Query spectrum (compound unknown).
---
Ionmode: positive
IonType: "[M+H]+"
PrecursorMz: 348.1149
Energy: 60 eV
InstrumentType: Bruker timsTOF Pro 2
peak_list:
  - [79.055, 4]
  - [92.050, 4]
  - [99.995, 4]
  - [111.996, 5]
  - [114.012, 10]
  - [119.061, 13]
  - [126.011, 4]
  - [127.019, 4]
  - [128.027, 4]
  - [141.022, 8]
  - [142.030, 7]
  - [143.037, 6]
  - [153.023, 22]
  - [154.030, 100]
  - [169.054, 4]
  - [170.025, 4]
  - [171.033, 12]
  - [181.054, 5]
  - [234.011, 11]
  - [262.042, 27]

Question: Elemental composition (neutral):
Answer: C14H22ClN3O3S
Question: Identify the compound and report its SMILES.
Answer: N(CC)c1ncc(S(=O)(=O)N(C)CC2CCCOC2)cc1Cl
Question: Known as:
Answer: 5-chloro-6-(ethylamino)-N-methyl-N-[(oxan-3-yl)methyl]pyridine-3-sulfonamide
